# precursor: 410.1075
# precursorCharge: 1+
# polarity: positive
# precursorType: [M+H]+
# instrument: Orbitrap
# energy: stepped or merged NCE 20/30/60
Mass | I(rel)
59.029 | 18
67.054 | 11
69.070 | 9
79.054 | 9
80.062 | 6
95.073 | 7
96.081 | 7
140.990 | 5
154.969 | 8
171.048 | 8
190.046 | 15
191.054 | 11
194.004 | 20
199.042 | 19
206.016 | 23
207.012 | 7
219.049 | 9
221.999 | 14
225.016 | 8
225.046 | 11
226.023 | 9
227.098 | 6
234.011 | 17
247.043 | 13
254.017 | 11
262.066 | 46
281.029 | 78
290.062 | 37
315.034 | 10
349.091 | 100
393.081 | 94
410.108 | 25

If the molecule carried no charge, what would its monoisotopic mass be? 409.1005. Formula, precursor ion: C19H19ClF2N3O3+. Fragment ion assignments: 393.081 C19H16ClF2N2O3+; 349.091 C18H16ClF2N2O+; 315.034 C13H10ClF2N2O3+; 281.029 C13H8ClF2N2O+; 226.023 C11H7ClF2N+; 69.070 C5H9+; 67.054 C5H7+; 59.029 C3H4F+. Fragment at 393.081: C19H16ClF2N2O3+. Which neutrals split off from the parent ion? H3N (ammonia) to 393.081. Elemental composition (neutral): C19H18ClF2N3O3. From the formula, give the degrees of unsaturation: 11. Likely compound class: Organoheterocyclic compounds > Quinolines and derivatives > Quinoline carboxylic acids. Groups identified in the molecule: carboxylic acid; primary amine; aniline nitrogen; benzene ring; pyridine; pyrrolidine; aryl fluoride. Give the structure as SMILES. NC1CN(c2c(F)cc3c(=O)c(C(=O)O)cn(C4CC4F)c3c2Cl)CC12CC2. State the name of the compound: Sitafloxacin.
